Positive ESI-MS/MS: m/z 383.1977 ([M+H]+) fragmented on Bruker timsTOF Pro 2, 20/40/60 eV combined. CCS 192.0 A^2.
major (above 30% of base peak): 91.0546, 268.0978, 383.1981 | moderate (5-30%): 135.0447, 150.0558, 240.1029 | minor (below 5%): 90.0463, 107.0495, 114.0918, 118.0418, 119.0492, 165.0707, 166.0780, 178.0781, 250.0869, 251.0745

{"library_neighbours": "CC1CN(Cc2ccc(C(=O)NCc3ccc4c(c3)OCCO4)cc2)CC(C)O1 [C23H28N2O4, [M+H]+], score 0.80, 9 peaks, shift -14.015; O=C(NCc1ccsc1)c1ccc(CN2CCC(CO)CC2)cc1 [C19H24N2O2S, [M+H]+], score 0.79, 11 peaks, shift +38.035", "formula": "C22H26N2O4", "fragments": "268.0978 C16H14NO3+; 240.1029 C15H14NO2+; 150.0558 C8H8NO2+; 135.0447 C8H7O2+; 91.0546 C7H7+", "smiles": "CC1CN(Cc2ccc(C(=O)NCc3ccc(C(=O)O)cc3)cc2)CC(C)O1"}
